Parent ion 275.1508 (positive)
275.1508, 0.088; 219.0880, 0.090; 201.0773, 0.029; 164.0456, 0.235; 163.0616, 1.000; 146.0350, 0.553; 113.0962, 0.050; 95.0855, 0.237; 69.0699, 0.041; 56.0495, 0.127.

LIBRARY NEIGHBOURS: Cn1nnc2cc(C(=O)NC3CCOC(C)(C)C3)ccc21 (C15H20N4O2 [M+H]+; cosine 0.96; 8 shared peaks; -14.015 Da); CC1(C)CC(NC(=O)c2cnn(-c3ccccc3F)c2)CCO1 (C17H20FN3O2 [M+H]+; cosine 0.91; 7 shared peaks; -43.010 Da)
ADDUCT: [M+H]+
NEUTRAL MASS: 274.1430
FORMULA: C14H18N4O2
SMILES: CC1(C)CC(NC(=O)c2cnn3cccnc23)CCO1
INSTRUMENT: Orbitrap ID-X
COLLISION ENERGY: NCE 20
